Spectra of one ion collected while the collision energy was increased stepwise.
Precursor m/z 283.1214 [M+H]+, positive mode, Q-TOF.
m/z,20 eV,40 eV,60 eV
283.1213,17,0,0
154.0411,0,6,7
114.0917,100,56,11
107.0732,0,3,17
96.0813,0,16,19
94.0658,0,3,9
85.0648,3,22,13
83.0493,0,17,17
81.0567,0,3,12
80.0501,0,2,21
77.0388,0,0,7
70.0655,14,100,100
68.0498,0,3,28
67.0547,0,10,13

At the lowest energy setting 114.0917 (C6H12NO+) is the base peak; at the highest, 70.0655 (C4H8N+) is.
1. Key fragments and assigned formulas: 114.0917 C6H12NO+; 107.0732 C7H9N+; 96.0813 C6H10N+; 85.0648 C5H9O+; 83.0493 C5H7O+; 81.0567 C5H7N+; 80.0501 C5H6N+; 70.0655 C4H8N+
2. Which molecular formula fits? C14H19ClN2O2
3. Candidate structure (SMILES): Cc1ccc(Cl)cc1NC(=O)CNCC1CCCO1
